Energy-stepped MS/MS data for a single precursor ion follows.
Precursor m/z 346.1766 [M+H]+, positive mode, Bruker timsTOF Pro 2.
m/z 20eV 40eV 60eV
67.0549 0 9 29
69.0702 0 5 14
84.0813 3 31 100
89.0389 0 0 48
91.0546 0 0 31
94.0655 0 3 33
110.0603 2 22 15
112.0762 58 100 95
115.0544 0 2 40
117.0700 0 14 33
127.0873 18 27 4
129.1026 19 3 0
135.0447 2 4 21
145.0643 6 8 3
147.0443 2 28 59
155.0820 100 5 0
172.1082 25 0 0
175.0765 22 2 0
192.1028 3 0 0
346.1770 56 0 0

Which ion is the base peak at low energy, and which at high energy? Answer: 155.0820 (C7H11N2O2+) and 84.0813 (C5H10N+), respectively.
1. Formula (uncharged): C18H23N3O4
2. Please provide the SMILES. NC(=O)C1CCN(C(=O)NCC2(c3ccc4c(c3)OCO4)CC2)CC1
3. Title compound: N1-{[1-(1,3-dioxaindan-5-yl)cyclopropyl]methyl}piperidine-1,4-dicarboxamide
